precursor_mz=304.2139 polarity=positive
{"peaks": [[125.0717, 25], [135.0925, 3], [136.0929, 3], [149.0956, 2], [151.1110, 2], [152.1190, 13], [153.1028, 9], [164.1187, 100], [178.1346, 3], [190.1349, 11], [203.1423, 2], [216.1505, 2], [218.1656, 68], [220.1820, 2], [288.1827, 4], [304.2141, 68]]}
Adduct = [M+H]+
Neutral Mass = 303.2059
Formula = C16H25N5O
Precursor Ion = C16H26N5O+
Fragments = 218.1656 C13H20N3+, 164.1187 C9H14N3+, 125.0717 C6H9N2O+
Smiles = Cc1cc(N2CCC(N3CCNC3=O)CC2)nc(C(C)C)n1
Instrument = Bruker timsTOF Pro 2
Collision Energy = 40 eV
Ccs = 177.1
